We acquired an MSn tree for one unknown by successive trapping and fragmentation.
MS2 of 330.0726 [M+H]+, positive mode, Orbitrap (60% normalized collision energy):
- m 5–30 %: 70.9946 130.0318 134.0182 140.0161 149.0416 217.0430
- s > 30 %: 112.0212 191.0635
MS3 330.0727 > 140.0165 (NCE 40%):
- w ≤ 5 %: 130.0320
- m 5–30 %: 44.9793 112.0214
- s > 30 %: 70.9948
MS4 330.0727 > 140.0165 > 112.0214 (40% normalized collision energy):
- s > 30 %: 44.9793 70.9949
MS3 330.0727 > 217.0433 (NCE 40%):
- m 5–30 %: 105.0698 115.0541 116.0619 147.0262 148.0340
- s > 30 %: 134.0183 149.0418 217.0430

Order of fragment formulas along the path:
C16H16N3OS2+ -(C10H10N2S)-> C6H6NOS+ -(CO)-> C5H6NS+
C16H16N3OS2+ -(C5H7NS)-> C11H9N2OS+
1. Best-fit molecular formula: C16H15N3OS2
2. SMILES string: Cc1nc(CC(=O)Nc2nc(-c3ccccc3)c(C)s2)cs1
3. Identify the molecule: 2-(2-METHYL-1,3-THIAZOL-4-YL)-N-(5-METHYL-4-PHENYL-1,3-THIAZOL-2-YL)ACETAMIDE
